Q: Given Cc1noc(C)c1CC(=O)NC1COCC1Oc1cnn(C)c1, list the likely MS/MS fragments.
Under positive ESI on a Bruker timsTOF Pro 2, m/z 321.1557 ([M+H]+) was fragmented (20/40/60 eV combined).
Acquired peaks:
321.157 100 C15H21N4O4+
167.083 45 C8H11N2O2+
184.109 27 C8H14N3O2+
110.061 19 C6H8NO+
99.056 11 C4H7N2O+
111.058 10 C5H7N2O+
303.147 8 C15H19N4O3+
149.072 7 C8H9N2O+
